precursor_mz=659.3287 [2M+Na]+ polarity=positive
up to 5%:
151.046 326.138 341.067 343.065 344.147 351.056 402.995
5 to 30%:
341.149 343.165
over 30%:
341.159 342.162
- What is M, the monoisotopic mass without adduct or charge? 318.1692
- So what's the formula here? C16H22N4O3
- Looking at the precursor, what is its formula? C32H44N8NaO6+
- Instrument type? Bruker timsTOF Pro 2
- Collision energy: 20/40/60 eV combined
- Collision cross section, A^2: 239.3
